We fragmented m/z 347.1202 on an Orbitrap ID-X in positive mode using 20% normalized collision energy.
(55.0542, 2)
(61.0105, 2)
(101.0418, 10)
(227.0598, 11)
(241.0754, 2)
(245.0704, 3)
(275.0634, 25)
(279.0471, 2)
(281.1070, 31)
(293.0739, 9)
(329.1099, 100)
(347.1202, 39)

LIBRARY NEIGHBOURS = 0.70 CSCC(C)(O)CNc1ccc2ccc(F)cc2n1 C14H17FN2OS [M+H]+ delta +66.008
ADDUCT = [M+H]+
FORMULA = C13H22N4O3S2
GROUPS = alcohol; sulfonamide; thioether
SMILES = CSCC(C)(O)CNc1ccc(S(=O)(=O)NCC2CC2)nn1
NAME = N-(cyclopropylmethyl)-6-{[2-hydroxy-2-methyl-3-(methylsulfanyl)propyl]amino}pyridazine-3-sulfonamide
